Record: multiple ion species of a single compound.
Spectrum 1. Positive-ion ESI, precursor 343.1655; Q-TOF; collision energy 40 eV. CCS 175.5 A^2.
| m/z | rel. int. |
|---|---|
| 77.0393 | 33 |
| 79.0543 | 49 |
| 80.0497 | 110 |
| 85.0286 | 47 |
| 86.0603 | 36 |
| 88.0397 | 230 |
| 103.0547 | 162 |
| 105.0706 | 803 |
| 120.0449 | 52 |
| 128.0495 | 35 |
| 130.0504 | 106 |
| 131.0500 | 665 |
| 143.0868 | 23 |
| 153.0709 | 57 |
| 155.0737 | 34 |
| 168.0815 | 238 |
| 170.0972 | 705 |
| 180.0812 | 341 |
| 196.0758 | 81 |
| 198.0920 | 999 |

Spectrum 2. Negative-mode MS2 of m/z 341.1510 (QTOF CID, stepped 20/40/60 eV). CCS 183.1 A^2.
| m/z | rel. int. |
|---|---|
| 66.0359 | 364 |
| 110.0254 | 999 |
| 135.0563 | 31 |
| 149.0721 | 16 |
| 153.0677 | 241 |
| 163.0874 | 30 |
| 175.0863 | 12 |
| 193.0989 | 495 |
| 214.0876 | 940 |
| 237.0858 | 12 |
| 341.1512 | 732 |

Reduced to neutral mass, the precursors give 342.1582 from 343.1655 as [M+H]+, 342.1583 from 341.1510 as [M-H]-.
FORMULA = C19H22N2O4
FRAGMENTS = from the [M+H]+ precursor, 198.0920 C13H12NO+, 180.0812 C13H10N+, 170.0972 C12H12N+, 168.0815 C12H10N+, 105.0706 C8H9+
SMILES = O1CCN(C(=O)c2cccn2CCc2ccccc2)CC1CC(=O)O
